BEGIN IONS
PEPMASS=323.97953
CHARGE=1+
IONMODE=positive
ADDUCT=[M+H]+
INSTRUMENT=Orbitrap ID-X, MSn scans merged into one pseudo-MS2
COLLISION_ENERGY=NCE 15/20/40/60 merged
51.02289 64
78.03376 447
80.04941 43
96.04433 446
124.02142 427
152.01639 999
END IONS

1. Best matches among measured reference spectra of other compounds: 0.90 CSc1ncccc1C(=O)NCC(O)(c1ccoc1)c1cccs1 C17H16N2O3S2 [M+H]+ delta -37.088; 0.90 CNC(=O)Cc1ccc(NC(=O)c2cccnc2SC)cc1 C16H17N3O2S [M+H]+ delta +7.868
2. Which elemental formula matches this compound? C12H10BrN3OS
3. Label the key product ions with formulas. 152.01639 C7H6NOS+, 124.02142 C6H6NS+, 80.04941 C5H6N+, 78.03376 C5H4N+
4. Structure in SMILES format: O=C(CSc1ccccn1)Nc1ccc(Br)cn1
